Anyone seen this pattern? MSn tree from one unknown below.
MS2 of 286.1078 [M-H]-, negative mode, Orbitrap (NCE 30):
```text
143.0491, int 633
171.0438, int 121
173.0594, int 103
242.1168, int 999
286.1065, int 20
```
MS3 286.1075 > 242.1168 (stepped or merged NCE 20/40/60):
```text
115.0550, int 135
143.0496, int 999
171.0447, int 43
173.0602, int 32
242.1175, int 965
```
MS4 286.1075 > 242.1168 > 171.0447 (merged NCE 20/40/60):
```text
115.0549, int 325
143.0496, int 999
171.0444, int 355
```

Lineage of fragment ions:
C16H16NO4- -(CO2)-> C15H16NO2- -(C4H9N)-> C11H7O2-
{"formula": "C16H17NO4", "smiles": "c1(C(=O)NC(C(=O)O)C(C)C)cc2ccccc2cc1O"}
